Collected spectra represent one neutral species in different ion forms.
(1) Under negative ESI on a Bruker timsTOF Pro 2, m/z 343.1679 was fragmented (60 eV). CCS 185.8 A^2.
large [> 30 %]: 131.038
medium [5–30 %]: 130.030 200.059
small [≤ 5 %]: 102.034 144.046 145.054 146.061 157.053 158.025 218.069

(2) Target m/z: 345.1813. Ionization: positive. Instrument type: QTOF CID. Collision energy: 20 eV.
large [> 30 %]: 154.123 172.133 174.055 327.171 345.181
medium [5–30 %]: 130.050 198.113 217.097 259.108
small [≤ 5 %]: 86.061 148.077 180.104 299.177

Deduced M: 344.1752 from 343.1679 as [M-H]-, 344.1740 from 345.1813 as [M+H]+.
FORMULA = C19H24N2O4
FRAGMENTS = from the [M+H]+ precursor, 327.171 C19H23N2O3+; 259.108 C14H15N2O3+; 174.055 C10H8NO2+; 172.133 C9H18NO2+; 154.123 C9H16NO+
SMILES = COc1ccc2[nH]c(C(=O)N3CCOCC3C3CCCC3O)cc2c1
